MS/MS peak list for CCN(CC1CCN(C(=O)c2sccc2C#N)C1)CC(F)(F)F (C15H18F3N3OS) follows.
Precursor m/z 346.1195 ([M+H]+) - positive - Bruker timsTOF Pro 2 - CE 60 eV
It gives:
135.9856:100[C6H2NOS+] 112.0372:17[C3H5F3N+] 92.0306:13[C3H4F2N+] 140.0685:9[C5H9F3N+] 107.9901:7[C5H2NS+] 137.9819:6 64.0181:3[C4H2N+]
Ion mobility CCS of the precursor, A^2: 167.1
